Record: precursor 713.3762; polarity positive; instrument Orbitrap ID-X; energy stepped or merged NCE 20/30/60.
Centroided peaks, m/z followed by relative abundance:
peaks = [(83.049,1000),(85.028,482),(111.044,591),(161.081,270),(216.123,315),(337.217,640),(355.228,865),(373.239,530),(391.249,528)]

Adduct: [M+H]+
Neutral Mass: 712.3670
Formula: C36H56O14
Class: Lipids and lipid-like molecules > Steroids and steroid derivatives > Steroid lactones
Smiles: COC1C(O)C(C)OC(OC2C(CO)OC(OC3CC(O)C4(C)C(CCC5C4CCC4(C)C(C6=CC(=O)OC6)CCC54O)C3)C(O)C2O)C1O
